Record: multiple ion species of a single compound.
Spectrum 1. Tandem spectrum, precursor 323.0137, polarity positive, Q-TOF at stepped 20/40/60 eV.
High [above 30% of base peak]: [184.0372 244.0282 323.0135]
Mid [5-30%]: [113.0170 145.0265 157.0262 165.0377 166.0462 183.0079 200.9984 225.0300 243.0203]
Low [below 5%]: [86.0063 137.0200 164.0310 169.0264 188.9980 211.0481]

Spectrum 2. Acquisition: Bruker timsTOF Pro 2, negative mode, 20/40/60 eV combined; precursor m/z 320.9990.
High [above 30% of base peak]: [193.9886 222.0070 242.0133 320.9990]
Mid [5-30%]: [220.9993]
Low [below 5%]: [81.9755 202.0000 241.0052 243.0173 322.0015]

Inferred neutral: 322.0064 from 323.0137 as [M+H]+, 322.0063 from 320.9990 as [M-H]-
formula	C11H9F3N2O2S2
fragments	from the [M-H]- precursor, 242.0133 C10H5F3N2S-, 220.9993 C10H3F2N2S-, 81.9755 C3NS-
smiles	CS(=O)(=O)Nc1ncc(Cc2ccc(F)c(F)c2F)s1
